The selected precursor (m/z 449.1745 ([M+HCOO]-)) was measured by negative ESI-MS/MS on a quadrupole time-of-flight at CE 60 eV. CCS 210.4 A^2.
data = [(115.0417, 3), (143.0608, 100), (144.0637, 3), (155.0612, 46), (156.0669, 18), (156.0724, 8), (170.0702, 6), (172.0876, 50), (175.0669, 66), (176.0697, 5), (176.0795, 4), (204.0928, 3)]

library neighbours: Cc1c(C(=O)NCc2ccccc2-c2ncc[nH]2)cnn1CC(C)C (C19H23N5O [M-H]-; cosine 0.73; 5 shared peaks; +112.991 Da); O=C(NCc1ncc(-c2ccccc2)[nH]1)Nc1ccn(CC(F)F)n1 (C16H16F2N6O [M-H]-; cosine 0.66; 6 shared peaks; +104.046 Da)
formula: C22H21FN6O
fragments: 204.0928 C11H11FN3-; 175.0669 C10H8FN2-; 172.0876 C10H10N3-; 155.0612 C10H7N2-; 143.0608 C9H7N2-
name: 3-{[3-fluoro-4-(2-methyl-1H-imidazol-1-yl)phenyl]methyl}-1-{[4-(1H-pyrazol-5-yl)phenyl]methyl}urea
smiles: Cc1nccn1-c1ccc(CNC(=O)NCc2ccc(-c3ccn[nH]3)cc2)cc1F
